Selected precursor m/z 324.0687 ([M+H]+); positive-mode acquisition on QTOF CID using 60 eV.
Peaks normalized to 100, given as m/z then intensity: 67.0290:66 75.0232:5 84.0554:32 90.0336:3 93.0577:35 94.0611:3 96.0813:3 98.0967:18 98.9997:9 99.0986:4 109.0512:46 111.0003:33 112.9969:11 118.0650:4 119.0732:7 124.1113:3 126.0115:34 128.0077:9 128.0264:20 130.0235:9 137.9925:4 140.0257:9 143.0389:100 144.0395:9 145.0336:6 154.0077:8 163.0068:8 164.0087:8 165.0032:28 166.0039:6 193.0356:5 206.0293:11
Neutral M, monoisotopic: 323.0608. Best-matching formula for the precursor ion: C13H15ClN5OS+. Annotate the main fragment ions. 143.0389 C4H7N4S+, 109.0512 C4H5N4+, 93.0577 C6H7N+. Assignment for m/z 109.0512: C4H5N4+. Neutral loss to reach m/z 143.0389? C9H8ClNO. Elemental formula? C13H14ClN5OS. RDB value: 9. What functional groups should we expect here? amide, aniline nitrogen, thioether, benzene ring, pyrimidine, aryl chloride. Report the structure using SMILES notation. Nc1cc(N)nc(SCCC(=O)Nc2cccc(Cl)c2)n1. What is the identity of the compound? N-(3-chlorophenyl)-3-[(4,6-diaminopyrimidin-2-yl)sulfanyl]propanamide.
